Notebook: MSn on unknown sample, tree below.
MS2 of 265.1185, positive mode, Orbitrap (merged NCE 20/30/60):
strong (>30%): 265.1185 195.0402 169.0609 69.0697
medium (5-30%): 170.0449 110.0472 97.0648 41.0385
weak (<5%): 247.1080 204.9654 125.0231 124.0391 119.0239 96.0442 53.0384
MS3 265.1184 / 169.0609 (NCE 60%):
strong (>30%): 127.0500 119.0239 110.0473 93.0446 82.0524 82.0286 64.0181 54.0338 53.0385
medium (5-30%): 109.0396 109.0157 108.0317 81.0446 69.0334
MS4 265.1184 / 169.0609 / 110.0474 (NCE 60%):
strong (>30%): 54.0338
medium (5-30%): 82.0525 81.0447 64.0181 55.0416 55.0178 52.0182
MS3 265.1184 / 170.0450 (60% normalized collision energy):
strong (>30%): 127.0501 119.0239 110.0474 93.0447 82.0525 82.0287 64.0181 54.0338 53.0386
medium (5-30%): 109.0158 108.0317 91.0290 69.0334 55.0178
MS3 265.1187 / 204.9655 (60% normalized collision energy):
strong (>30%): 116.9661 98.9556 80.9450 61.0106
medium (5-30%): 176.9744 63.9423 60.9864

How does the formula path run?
C13H17N2O4+, minus C6H8O gives C7H9N2O3+, minus C2H3O2 gives C5H6N2O+
Question: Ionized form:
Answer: [M+H]+
Question: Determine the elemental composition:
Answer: C13H16N2O4
Question: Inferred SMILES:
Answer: COC(=O)c1cnc(NC(=O)C(C)C2CC2)c(O)c1
